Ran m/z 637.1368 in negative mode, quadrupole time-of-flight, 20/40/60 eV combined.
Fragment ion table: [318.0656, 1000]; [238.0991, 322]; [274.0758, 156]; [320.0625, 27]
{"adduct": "[2M-H]-", "formula": "C15H14ClN3O3", "groups": "carboxylic acid; amide; benzene ring; pyrazole; aryl chloride", "smiles": "O=C(O)c1cc(Cl)cc(NC(=O)c2n[nH]c3c2CCCC3)c1", "name": "3-chloro-5-(4,5,6,7-tetrahydro-1H-indazole-3-amido)benzoic acid"}
